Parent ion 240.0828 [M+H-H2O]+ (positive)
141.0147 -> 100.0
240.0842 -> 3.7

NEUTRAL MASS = 257.0863
FORMULA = C12H13F2NO3
FRAGMENTS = 141.0147 C7H3F2O+
SMILES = C(CCCC(=O)O)NC(=O)c1cc(F)ccc1F
INSTRUMENT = Orbitrap ID-X
COLLISION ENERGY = merged NCE 15/20
